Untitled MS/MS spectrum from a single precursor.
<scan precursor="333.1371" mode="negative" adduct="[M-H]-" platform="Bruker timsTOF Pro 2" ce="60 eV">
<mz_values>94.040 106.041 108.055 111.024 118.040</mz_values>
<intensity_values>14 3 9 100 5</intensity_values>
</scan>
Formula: C16H19FN4O3
Smiles: C1C(OC)CN(C(=O)CCOc2ccc(F)cc2)C1c1ncn[nH]1
Name: 3-(4-fluorophenoxy)-1-[(2S,4R)-4-methoxy-2-(1H-1,2,4-triazol-5-yl)pyrrolidin-1-yl]propan-1-one
